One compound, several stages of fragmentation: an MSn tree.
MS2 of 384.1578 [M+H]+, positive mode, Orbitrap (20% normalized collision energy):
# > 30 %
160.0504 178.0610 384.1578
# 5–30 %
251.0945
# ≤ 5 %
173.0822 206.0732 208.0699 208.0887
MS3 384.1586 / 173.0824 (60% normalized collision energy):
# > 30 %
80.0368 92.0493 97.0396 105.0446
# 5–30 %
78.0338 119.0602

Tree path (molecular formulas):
C20H23ClN5O+, minus C11H14ClNO gives C9H9N4+
Chemical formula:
C20H22ClN5O
Which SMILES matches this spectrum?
Cc1ccc(Cl)cc1N1CCC(CNC(=O)c2c(C)nn3cccnc23)C1
